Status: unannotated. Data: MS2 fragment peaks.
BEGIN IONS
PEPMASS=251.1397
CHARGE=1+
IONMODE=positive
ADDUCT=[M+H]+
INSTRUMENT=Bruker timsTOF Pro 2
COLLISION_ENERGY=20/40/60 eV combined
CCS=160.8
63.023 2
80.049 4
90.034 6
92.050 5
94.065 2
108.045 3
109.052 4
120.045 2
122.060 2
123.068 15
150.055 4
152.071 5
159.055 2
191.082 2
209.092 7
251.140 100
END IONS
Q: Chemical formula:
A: C13H18N2O3
Q: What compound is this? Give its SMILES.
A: COc1cc(C(=O)N2CC(O)CC2C)cc(C)n1
